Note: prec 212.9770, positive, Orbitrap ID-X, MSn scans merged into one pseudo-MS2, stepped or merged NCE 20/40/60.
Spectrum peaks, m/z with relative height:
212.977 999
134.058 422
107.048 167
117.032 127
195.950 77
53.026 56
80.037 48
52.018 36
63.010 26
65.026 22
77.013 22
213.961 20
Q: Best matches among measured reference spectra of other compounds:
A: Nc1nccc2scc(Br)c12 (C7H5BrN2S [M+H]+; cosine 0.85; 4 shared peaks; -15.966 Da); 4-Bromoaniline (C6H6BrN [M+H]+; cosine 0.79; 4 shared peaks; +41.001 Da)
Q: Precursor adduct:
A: [M+H]+
Q: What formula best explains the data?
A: C6H5BrN4
Q: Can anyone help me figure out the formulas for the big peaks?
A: 195.950 C6H3BrN3+, 134.058 C6H6N4+, 117.032 C6H3N3+
Q: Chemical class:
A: Organoheterocyclic compounds > Pyrrolopyrimidines
Q: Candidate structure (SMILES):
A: Nc1[nH]cnc2ncc(Br)c1-2
